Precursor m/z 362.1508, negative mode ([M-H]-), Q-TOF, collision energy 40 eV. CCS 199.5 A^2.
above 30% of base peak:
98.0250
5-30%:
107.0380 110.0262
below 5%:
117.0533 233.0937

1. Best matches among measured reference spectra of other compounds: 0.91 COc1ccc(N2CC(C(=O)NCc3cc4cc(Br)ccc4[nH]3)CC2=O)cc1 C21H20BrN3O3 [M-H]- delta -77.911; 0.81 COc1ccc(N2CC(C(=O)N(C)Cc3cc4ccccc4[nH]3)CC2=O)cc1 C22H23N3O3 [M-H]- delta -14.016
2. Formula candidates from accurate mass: C21H21N3O3 (-0.6 ppm), C11H27F2N5O2S2 (+1.8 ppm), C10H24ClF2N7O3 (-4.5 ppm), C19H20F3N3O (+6.1 ppm); 67 CHNOPSFCl formulas within 10 ppm
3. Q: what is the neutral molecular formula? C21H21N3O3
4. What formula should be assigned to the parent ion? C21H20N3O3-
5. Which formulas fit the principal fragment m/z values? 110.0262 C5H4NO2-; 107.0380 C6H5NO-; 98.0250 C4H4NO2-
6. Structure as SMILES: COc1ccccc1N1CC(C(=O)NCc2cc3ccccc3[nH]2)CC1=O
7. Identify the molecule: N-[(1H-indol-2-yl)methyl]-1-(2-methoxyphenyl)-5-oxopyrrolidine-3-carboxamide
